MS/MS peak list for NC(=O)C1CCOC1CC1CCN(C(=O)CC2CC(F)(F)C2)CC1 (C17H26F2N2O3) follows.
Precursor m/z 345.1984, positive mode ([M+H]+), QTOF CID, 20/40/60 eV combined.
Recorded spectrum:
345.1993(999); 328.1716(105); 325.1928(225); 308.1662(85); 222.1131(72); 213.1599(233); 196.1338(376); 195.1493(132); 178.1234(64); 168.1391(41); 110.0970(105); 105.0705(39); 93.0707(74); 91.0548(57); 85.0447(51); 82.0656(91)
Ion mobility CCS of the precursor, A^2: 176.6
